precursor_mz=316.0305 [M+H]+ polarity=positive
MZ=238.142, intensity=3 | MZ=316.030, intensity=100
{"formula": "C15H10ClN3OS", "rdbe": "12", "smiles": "O=C(Nc1nc(-c2ccncc2)cs1)c1cccc(Cl)c1", "instrument": "Orbitrap ID-X", "collision_energy": "NCE 20"}
